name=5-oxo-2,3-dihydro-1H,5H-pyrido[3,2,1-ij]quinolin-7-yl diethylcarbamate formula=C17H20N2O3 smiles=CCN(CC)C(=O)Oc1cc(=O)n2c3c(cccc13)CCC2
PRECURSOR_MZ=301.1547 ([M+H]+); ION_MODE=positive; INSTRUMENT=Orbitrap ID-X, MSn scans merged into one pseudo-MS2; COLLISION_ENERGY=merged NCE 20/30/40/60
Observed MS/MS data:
-----
301.1549, 43;
230.1175, 8;
202.0862, 7;
174.0549, 3;
100.0754, 100;
72.0441, 55;
44.0130, 19
-----
